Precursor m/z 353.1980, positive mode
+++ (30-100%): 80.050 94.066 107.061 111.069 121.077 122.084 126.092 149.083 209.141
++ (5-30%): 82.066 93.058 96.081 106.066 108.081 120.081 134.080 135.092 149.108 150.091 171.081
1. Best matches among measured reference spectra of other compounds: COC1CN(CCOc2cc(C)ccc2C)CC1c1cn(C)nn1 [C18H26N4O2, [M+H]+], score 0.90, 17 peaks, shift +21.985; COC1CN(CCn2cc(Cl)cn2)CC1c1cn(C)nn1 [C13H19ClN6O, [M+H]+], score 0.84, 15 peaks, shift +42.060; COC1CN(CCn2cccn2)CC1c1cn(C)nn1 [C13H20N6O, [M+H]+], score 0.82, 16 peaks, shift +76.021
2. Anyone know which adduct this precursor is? [M+H]+
3. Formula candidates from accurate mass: C20H24N4O2 (+2.3 ppm), C20H32OS2 (+3.6 ppm), C17H28ClF3N2 (+4.0 ppm); 40 CHNOPSFCl formulas within 10 ppm
4. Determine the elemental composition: C20H24N4O2
5. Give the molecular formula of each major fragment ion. 209.141 C10H17N4O+; 149.083 C7H9N4+; 126.092 C7H12NO+; 122.084 C7H10N2+; 121.077 C7H9N2+; 107.061 C6H7N2+; 94.066 C6H8N+; 80.050 C5H6N+
6. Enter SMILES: COC1CN(CCOc2cccc3ccccc23)CC1c1cn(C)nn1
7. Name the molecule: 4-[(3S,4S)-4-methoxy-1-[2-(naphthalen-1-yloxy)ethyl]pyrrolidin-3-yl]-1-methyl-1H-1,2,3-triazole
8. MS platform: Bruker timsTOF Pro 2
9. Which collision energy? 40 eV
10. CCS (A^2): 184.0
